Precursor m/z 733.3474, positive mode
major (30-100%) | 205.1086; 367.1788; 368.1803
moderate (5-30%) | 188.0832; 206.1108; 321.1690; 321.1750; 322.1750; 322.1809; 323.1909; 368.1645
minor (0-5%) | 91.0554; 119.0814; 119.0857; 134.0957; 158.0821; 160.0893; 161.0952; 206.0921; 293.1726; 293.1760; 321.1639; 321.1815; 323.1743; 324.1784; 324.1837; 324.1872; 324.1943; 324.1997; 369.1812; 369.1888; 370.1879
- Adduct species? [2M+H]+
- Assigned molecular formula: C20H22N4O3
- Proposed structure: CCC(NC(=O)c1cc(C)nc2c1c(C)nn2C)(C(=O)O)c1ccccc1
- What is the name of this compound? 2-phenyl-2-({1,3,6-trimethyl-1H-pyrazolo[3,4-b]pyridin-4-yl}formamido)butanoic acid
- Instrument: Bruker timsTOF Pro 2
- CE: 60 eV
- CCS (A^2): 274.0
